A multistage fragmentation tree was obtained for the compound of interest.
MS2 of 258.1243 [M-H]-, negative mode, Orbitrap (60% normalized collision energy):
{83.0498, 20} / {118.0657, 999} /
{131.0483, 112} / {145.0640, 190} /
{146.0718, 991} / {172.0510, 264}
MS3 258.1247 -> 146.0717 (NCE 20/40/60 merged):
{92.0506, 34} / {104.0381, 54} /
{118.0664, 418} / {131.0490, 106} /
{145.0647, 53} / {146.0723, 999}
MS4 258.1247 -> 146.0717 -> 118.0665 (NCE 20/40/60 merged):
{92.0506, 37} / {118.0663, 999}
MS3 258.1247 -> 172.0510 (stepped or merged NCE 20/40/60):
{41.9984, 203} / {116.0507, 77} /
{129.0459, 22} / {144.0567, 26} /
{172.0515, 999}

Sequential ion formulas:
C14H16N3O2- -(C6H8O2)-> C8H8N3- -(N2)-> C8H8N-
C14H16N3O2- -(C5H10O)-> C9H6N3O-
Q: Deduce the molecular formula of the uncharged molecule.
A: C14H17N3O2
Q: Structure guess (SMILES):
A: Cc1[nH]nc2cc(NC(=O)C3CCOCC3)ccc12
Q: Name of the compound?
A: N-(3-methyl-1H-indazol-6-yl)oxane-4-carboxamide
